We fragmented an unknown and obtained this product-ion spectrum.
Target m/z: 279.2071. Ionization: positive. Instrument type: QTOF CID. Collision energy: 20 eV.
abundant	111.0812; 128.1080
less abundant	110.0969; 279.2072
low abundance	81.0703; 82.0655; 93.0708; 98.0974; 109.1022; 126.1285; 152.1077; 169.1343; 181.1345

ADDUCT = [M+H]+
NEUTRAL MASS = 278.1994
PRECURSOR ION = C16H27N2O2+
FRAGMENTS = 181.1345 C10H17N2O+; 128.1080 C7H14NO+; 111.0812 C7H11O+; 110.0969 C7H12N+; 109.1022 C8H13+
FORMULA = C16H26N2O2
RDBE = 5
GROUPS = urea
SMILES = O=C(NC1CCC2(CC1)CC2)NC1CC12CCOCC2
NAME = 3-{6-oxaspiro[2.5]octan-1-yl}-1-{spiro[2.5]octan-6-yl}urea
